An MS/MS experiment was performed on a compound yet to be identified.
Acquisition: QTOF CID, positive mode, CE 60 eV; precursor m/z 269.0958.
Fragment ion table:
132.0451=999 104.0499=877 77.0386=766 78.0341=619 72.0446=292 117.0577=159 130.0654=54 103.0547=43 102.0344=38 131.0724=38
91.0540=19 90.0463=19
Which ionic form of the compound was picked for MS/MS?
[M+H]+
Q: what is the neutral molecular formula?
C12H16N2O3S
Proposed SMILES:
CN(C)C(=O)c1ccc(N2CCCS2(=O)=O)cc1
